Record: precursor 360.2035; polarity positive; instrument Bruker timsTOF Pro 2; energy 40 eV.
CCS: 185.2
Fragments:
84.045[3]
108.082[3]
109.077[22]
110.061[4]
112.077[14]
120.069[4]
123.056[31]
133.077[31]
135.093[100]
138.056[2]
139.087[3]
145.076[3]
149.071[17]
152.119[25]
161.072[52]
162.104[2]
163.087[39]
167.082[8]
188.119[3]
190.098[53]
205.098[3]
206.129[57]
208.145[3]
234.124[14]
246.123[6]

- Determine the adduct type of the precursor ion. [M+H]+
- Suggest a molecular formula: C18H25N5O3
- Deduced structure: C1C(=O)N(CC)C(c2cnn(C)c2C)C1C(=O)Nc1c(C)noc1CC
